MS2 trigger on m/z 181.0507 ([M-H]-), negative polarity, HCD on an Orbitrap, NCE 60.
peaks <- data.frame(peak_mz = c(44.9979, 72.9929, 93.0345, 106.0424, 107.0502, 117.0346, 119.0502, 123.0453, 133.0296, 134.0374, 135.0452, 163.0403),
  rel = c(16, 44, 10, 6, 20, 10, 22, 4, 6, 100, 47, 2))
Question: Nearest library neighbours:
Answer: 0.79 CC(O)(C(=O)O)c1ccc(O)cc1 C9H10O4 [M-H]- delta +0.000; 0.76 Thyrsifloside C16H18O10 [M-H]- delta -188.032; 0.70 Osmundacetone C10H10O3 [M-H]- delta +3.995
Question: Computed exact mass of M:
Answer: 182.0579
Question: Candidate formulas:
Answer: C9H10O4 (+0.4 ppm), C7H12F2OS (+1.6 ppm)
Question: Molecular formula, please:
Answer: C9H10O4
Question: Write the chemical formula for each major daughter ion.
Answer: 135.0452 C8H7O2-, 119.0502 C8H7O-, 72.9929 C2HO3-
Question: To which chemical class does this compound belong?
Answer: Phenylpropanoic acids
Question: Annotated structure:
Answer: c1cc(O)ccc1CC(O)C(=O)O
Question: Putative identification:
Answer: (+-)-3-(4-Hydroxyphenyl)lactic acid
Question: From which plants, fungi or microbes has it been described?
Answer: Homo sapiens
